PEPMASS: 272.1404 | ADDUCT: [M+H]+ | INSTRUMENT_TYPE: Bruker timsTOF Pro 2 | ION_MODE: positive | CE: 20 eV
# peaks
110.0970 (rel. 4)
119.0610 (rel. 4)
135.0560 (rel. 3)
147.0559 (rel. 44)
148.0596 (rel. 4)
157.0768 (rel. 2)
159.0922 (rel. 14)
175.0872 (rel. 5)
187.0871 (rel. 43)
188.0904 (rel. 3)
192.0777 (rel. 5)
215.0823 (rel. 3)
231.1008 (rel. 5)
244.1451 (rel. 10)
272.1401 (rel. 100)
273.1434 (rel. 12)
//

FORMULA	C15H17N3O2
FRAGMENTS	244.1451 C14H18N3O+; 231.1008 C12H13N3O2+; 192.0777 C9H10N3O2+; 187.0871 C11H11N2O+; 147.0559 C8H7N2O+; 135.0560 C7H7N2O+; 119.0610 C7H7N2+; 110.0970 C7H12N+
SMILES	C=CCN(CC=C)C(=O)Cn1ccc(-c2ccco2)n1
